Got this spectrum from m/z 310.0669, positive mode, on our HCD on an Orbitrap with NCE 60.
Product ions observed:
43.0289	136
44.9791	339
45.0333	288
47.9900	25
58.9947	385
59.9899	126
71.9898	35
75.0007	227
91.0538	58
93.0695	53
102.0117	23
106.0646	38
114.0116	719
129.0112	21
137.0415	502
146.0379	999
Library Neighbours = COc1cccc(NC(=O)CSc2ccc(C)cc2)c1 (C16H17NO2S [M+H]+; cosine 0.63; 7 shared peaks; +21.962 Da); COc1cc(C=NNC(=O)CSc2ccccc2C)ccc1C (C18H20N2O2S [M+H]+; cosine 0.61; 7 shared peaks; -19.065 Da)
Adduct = [M+H]+
Formula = C13H15N3O2S2
Groups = amide; methoxy; thioether; benzene ring
Smiles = COCc1nnc(NC(=O)CSc2ccc(C)cc2)s1
